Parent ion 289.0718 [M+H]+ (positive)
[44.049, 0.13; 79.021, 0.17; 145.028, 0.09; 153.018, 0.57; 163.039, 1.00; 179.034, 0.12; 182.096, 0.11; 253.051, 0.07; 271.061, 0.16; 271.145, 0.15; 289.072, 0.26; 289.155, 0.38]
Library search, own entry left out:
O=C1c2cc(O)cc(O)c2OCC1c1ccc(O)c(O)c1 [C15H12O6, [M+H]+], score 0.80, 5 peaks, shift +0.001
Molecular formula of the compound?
C15H12O6
What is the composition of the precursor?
C15H13O6+
Assign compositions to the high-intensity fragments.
271.061 C15H11O5+, 179.034 C9H7O4+, 163.039 C9H7O3+, 153.018 C7H5O4+, 145.028 C9H5O2+
Instrument:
Orbitrap ID-X
Energy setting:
NCE 30%
